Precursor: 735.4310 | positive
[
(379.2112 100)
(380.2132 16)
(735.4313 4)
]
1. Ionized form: [2M+Na]+
2. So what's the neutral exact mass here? 356.2212
3. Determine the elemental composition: C20H28N4O2
4. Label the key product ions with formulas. 379.2112 C20H28N4NaO2+
5. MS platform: Bruker timsTOF Pro 2
6. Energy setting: 20/40/60 eV combined
7. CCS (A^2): 271.9
